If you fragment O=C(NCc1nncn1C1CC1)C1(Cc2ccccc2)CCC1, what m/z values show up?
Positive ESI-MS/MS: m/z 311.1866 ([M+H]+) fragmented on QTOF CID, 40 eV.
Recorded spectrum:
m/z	91.054	110.072	117.070	122.072	139.099	145.102
Height	100	7	3	6	9	9
ion	C7H7+	C5H8N3+	C9H9+	C6H8N3+	C6H11N4+	C11H13+
